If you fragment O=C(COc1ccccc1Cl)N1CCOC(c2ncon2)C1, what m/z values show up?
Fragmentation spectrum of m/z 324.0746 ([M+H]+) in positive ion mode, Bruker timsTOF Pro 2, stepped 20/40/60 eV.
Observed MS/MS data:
major, 30-100%: 324.0754 [C14H15ClN3O4+]	296.0800 [C13H15ClN3O3+]	254.0586 [C12H13ClNO3+]	168.0776 [C7H10N3O2+]	141.0108 [C7H6ClO+]	140.0824 [C6H10N3O+]	113.0158 [C6H6Cl+]	111.0001 [C6H4Cl+]	86.0610 [C4H8NO+]	77.0392 [C6H5+]
moderate, 5-30%: 156.0774 [C6H10N3O2+]	98.0607 [C5H8NO+]
CCS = 168.2
